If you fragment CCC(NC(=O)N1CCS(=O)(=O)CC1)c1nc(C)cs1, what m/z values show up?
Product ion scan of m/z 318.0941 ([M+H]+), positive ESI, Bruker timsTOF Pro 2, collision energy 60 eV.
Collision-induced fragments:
high: 112.0223,140.0537
mid: 68.0499,72.0032,73.0108,100.0222
low: 70.0294,70.9951,85.0106,94.0656,106.0656,107.0736,114.0177,139.0460,142.0492
